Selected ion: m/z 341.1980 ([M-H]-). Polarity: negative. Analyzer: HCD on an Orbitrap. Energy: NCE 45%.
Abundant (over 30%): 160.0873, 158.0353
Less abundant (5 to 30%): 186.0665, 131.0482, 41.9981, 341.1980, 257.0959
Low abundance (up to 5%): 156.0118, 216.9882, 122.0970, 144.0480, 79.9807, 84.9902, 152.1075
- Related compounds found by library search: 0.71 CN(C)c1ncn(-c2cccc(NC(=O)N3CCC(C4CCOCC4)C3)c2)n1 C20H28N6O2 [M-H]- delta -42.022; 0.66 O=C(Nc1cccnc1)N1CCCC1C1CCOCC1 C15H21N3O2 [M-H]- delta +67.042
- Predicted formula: C19H26N4O2
- Which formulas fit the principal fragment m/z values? 186.0665 C10H8N3O-; 160.0873 C9H10N3-; 158.0353 C8H4N3O-; 131.0482 C7H5N3-; 41.9981 CNO-
- What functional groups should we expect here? urea; benzene ring; pyrrolidine; pyrazole
- What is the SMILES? CCn1ncc2ccc(NC(=O)N3CCCC3C3CCOCC3)cc21
